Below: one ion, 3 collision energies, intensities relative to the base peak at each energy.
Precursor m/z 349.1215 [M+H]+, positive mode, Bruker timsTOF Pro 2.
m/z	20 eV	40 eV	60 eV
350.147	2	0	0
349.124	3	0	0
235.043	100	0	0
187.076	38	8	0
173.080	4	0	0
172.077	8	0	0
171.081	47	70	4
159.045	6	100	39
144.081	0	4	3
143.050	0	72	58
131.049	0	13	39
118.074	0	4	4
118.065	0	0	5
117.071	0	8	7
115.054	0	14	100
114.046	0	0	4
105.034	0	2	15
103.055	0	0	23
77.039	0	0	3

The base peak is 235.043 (C12H11O3S+) when the collision energy is low and 115.054 (C9H7+) when it is high.
{"formula": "C17H20N2O4S", "smiles": "CCOc1ccc(S(=O)(=O)NC2CC(=O)N(C)C2)c2ccccc12"}
